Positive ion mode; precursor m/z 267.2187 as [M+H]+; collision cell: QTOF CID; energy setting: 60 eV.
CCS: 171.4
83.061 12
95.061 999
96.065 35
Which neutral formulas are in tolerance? C11H27FN4O2 (-1.4 ppm), C14H26N4O (+2.9 ppm), C7H23FN10 (+8.7 ppm). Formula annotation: C14H26N4O. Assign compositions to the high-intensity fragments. 95.061 C5H7N2+. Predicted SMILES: CCC(CC)(CC)CNC(=O)NCc1nccn1C.
